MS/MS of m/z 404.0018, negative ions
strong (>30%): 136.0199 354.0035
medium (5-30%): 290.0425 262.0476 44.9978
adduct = [M-H]-
formula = C16H8F5NO4S
class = Organic oxygen compounds > Organooxygen compounds > Ethers
smiles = N#Cc1cc(F)cc(Oc2ccc3c(c2C(F)F)C(O)C(F)(F)S3(=O)=O)c1
name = HIF-2alpha-IN-1
instrument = Orbitrap ID-X
collision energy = stepped or merged NCE 15/20/60
